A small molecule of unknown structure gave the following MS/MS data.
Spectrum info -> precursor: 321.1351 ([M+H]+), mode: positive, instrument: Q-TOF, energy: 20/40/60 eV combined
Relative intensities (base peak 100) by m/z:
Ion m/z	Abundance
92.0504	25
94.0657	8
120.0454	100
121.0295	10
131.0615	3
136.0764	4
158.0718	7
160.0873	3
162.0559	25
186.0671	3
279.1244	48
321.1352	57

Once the [M+H]+ adduct is accounted for, M = 321.1351 - 1.0073 = 320.1278 Da.
Formula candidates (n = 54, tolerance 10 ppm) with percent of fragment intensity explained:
C11H16N10S -0.6 ppm, 100%
C18H16N4O2 +1.6 ppm, 100%
C13H17ClN8 +4.2 ppm, 100%
Tie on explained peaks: C18H16N4O2 vs C11H16N10S. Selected C18H16N4O2 at +1.6 ppm, RDBE 13.
Here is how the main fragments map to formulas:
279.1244 C16H15N4O+, loss of ketene (C2H2O)
162.0559 C9H8NO2+, loss of C9H9N3
160.0873 C9H10N3+, loss of C9H7NO2
158.0718 C9H8N3+, loss of C9H9NO2
136.0764 C8H10NO+, loss of C10H7N3O
131.0615 C8H7N2+, loss of C10H10N2O2
120.0454 C7H6NO+, loss of C11H11N3O
94.0657 C6H8N+, loss of C12H9N3O2
92.0504 C6H6N+, loss of C12H11N3O2
Product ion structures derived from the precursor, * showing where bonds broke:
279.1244 *Nc1ccc(C(=O)Nc2ccc(-c3cc[nH]n3)cc2)cc1
162.0559 *C(=O)c1ccc(NC(C)=O)cc1
160.0873 *Nc1ccc(-c2cc[nH]n2)cc1
158.0718 *Nc1ccc(-c2cc[nH]n2)cc1
Answer: C18H16N4O2, O=C(Nc1ccc(-c2cc[nH]n2)cc1)c1ccc(NC(C)=O)cc1
